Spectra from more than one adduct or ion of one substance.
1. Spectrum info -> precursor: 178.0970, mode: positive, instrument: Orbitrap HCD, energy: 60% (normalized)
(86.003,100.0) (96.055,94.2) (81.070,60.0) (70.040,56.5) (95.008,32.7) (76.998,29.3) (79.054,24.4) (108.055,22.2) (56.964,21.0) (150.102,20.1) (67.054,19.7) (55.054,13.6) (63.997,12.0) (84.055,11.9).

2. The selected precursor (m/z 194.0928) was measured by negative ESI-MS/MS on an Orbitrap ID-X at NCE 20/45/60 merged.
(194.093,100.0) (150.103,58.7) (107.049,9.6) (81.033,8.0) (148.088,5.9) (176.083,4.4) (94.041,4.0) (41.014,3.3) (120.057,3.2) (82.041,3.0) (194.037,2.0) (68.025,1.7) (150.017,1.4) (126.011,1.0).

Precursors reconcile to 195.1003 from 178.0970 as [M+H-H2O]+, 195.1001 from 194.0928 as [M-H]-.
Formula	C9H13N3O2
Fragments	from the [M+H-H2O]+ precursor, 108.055 C5H6N3+; 96.055 C4H6N3+; 81.070 C6H9+; 79.054 C6H7+; 70.040 C2H4N3+
Smiles	O=C(O)C1CCC(c2ncn[nH]2)CC1
